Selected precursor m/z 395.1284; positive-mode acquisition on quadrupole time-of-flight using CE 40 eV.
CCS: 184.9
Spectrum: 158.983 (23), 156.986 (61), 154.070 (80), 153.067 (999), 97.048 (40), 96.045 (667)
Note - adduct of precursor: [M+H]+
Enter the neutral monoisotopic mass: 394.1208
What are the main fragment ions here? 156.986 C7H3ClFO+, 96.045 C5H6NO+
Any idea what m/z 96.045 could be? C5H6NO+
Neutral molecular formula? C18H20ClFN4O3
How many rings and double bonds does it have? 10
Assigned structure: Cn1cc(CN(C(=O)c2ccc(F)cc2Cl)C2CCNC2)c(=O)n(C)c1=O
